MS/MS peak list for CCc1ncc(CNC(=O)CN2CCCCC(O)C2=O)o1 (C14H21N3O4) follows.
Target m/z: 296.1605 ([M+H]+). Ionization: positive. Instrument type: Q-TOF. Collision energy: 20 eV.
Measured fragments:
above 30% of base peak: 142.0872 [C7H12NO2+]	170.0822 [C8H12NO3+]
5-30%: 110.0609 [C6H8NO+]	114.0924 [C6H12NO+]
below 5%: 296.1607 [C14H22N3O4+]
Collision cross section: 163.9
